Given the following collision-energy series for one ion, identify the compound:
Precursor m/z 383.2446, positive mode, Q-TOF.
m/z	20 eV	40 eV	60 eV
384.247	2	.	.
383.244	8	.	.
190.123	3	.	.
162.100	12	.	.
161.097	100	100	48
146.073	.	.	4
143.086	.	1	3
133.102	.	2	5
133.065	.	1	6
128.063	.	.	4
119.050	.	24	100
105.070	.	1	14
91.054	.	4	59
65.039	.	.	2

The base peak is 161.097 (C11H13O+) when the collision energy is low and 119.050 (C8H7O+) when it is high.
{"adduct": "[M+H]+", "fragments": "161.097 C11H13O+; 119.050 C8H7O+; 105.070 C8H9+; 91.054 C7H7+", "formula": "C22H30N4O2", "smiles": "Cc1c(C2C(CNCc3cccc4c3OC(C)(C)C4)CC(=O)N2C)cnn1C"}
